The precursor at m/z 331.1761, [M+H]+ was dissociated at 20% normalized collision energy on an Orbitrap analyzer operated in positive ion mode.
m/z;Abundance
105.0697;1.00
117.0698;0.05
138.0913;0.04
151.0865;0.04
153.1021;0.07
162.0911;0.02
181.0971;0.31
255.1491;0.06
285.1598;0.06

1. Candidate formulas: C17H22N4O3 (-1.1 ppm), C16H30Cl2F2 (-1.3 ppm), C12H23ClN8O (+1.5 ppm), C10H19FN10O2 (+3.6 ppm); 22 CHNOPSFCl formulas within 5 ppm
2. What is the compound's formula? C17H22N4O3
3. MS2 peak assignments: 151.0865 C8H11N2O+; 105.0697 C8H9+
4. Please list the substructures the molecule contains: amide, alcohol, benzene ring
5. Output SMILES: CC(NC(=O)Cn1cc(C2(O)CCOCC2)nn1)c1ccccc1
